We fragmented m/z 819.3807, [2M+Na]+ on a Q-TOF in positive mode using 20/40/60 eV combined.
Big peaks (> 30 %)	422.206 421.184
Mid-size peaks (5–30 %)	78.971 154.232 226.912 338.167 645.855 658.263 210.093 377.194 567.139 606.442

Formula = C21H26N4O4
Fragments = 377.194 C20H26N4NaO2+
Smiles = Cc1cc(NC(=O)CN2CCN(C(=O)COc3ccc4c(c3)CCC4)CC2)no1
